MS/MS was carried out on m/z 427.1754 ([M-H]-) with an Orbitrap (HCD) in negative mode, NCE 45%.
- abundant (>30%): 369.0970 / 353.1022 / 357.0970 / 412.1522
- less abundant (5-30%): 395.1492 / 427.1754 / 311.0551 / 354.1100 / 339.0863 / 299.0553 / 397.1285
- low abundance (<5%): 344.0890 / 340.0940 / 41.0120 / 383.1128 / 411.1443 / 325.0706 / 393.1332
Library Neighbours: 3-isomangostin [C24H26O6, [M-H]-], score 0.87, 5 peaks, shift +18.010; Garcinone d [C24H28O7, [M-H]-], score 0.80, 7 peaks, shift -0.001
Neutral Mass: 428.1835
Candidate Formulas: C24H28O7 (-1.9 ppm), C16H30ClFN4O6 (-2.6 ppm), C23H26F2N4S (-4.5 ppm); 81 CHNOPSFCl formulas within 5 ppm
Formula: C24H28O7
Fragments: 412.1522 C23H24O7-; 395.1492 C23H23O6-; 357.0970 C19H17O7-; 353.1022 C20H17O6-; 311.0551 C17H11O6-
Rdbe: 11
Np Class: Shikimates and Phenylpropanoids > Xanthones > Plant xanthones
Groups: phenol; alcohol; methoxy; benzene ring; prenyl
Name: Cratoxylone
Smiles: COc1c(O)cc2oc3cc(O)c(CCC(C)(C)O)c(O)c3c(=O)c2c1CC=C(C)C
Main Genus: Garcinia
